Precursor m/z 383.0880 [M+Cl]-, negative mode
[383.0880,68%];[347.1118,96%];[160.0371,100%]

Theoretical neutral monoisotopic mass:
348.1198
Molecular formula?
C17H15F3N4O
Determine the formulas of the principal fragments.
347.1118 C17H14F3N4O-, 160.0371 C7H5F3N-
Can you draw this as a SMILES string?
Cc1nc2cc(NC(=O)Nc3cccc(C(F)(F)F)c3)ccc2n1C
Which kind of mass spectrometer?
Orbitrap ID-X
Which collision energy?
NCE 15
